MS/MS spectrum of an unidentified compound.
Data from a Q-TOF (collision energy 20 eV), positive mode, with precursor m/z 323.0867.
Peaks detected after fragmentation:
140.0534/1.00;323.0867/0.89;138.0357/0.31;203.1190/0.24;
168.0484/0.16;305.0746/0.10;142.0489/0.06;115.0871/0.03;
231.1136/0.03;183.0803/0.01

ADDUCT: [M+H]+
FORMULA: C15H15FN2O3S
SMILES: CC(C)c1nc(CC(=O)Nc2ccc(F)c(C(=O)O)c2)cs1
